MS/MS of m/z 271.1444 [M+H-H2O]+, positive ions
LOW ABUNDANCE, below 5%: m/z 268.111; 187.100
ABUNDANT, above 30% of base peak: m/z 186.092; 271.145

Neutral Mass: 288.1474
Candidate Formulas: C16H20N2O3 (+1.0 ppm), C14H25O4P (-4.7 ppm), C16H20F4 (-8.4 ppm); 20 CHNOPSFCl formulas within 10 ppm
Formula: C16H20N2O3
Precursor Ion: C16H19N2O2+
Fragments: 186.092 C12H12NO+
Groups: amide, phenol, benzene ring, pyrrolidine
Smiles: O=C(NC1CC1)C1CCCN1C(=O)Cc1ccccc1O
Name: N-cyclopropyl-1-[2-(2-hydroxyphenyl)acetyl]pyrrolidine-2-carboxamide
Instrument: Bruker timsTOF Pro 2
Collision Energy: 20 eV
Ccs: 162.4
